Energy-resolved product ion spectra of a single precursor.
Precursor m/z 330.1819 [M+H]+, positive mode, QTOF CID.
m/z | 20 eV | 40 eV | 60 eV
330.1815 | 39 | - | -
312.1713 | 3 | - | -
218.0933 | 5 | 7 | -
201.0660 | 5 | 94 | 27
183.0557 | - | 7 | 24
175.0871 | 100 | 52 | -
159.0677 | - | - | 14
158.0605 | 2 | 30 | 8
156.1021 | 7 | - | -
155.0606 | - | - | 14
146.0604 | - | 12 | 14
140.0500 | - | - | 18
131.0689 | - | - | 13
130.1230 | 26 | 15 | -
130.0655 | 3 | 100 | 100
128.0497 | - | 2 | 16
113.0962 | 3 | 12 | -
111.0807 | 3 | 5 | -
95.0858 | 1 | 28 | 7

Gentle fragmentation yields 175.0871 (C10H11N2O+) as the main ion, while stronger fragmentation makes 130.0655 (C9H8N+) the main ion.
Fragments: 201.0660 C11H9N2O2+; 183.0557 C11H7N2O+; 175.0871 C10H11N2O+; 159.0677 C10H9NO+; 158.0605 C10H8NO+; 155.0606 C10H7N2+; 146.0604 C9H8NO+; 140.0500 C10H6N+
Formula: C18H23N3O3
Smiles: O=C(NCCC1CCCCO1)NCc1cc(=O)[nH]c2ccccc12
